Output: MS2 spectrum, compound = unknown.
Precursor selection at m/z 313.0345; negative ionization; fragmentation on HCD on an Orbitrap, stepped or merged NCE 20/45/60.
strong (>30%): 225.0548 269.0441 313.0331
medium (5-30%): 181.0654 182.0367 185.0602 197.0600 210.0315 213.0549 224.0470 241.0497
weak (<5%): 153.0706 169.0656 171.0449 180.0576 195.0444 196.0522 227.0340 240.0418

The [M-H]- assignment implies a neutral mass of 313.0345 + 1.0073 = 314.0418 Da.
My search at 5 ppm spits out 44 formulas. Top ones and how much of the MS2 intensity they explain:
C9H13ClF2N4O2S +0.6 ppm, 90%
C14H12F2O4S -2.1 ppm, 100%
C8H11F5O7 -2.3 ppm, 75%
C16H10O7 -2.8 ppm, 100%
C6H14ClF3N4O3S -3.0 ppm, 96%
Fragment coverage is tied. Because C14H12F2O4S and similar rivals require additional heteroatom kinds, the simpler C16H10O7 is chosen (-2.8 ppm; RDBE 12).
Consistent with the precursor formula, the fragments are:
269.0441 C15H9O5-, loss of carbon dioxide (CO2)
241.0497 C14H9O4-, loss of C2O3
225.0548 C14H9O3-, loss of C2O4
210.0315 C13H6O3-, loss of C3H3O4
197.0600 C13H9O2-, loss of C3O5
NPClassifier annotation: Polyketides; Polycyclic aromatic polyketides; Anthraquinones and anthrones
Where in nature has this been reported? Cortinarius sanguineus, Cortinarius cinnabarinus, among others
Structure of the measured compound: Endocrocin, C16H10O7, c1(C(=O)O)c(C)cc2c(c1O)C(=O)c1c(O)cc(O)cc1C2=O.
